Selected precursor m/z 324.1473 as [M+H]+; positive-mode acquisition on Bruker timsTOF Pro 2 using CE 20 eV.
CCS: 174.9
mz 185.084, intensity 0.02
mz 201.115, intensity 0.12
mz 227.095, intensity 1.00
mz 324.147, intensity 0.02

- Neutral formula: C14H18FN5O3
- Formula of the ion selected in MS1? C14H19FN5O3+
- Going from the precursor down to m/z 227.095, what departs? C5H7NO
- Any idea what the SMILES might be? Cc1nnc(N2CC(F)CC2CNC(=O)NCc2ccoc2)o1
